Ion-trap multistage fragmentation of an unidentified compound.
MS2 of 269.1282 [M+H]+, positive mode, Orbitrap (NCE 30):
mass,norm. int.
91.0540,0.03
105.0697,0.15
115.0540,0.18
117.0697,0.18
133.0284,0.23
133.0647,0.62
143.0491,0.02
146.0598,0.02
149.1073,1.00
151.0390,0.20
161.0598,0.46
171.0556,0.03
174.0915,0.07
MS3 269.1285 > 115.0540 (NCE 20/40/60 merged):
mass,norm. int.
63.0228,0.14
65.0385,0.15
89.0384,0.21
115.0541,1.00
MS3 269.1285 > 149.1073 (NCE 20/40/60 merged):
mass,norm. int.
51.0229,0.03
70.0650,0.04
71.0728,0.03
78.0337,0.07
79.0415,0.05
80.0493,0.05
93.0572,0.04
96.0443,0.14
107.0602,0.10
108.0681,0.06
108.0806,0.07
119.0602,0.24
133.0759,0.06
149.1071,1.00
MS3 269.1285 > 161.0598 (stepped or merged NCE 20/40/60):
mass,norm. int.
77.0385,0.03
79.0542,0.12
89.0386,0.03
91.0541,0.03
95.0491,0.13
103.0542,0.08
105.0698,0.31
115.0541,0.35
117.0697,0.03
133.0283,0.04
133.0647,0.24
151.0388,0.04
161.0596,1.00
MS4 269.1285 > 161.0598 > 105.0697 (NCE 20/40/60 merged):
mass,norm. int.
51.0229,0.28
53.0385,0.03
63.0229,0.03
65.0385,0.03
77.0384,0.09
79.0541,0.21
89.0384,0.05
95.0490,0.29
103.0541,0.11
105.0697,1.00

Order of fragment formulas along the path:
C16H17N2O2+ -(C7H10N2O2)-> C9H7+
C16H17N2O2+ -(C6H8N2)-> C10H9O2+ -(C2O2)-> C8H9+
Q: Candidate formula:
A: C16H16N2O2
Q: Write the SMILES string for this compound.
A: CN(C(=O)c1ccccc1OC1CC1)c1ccccn1
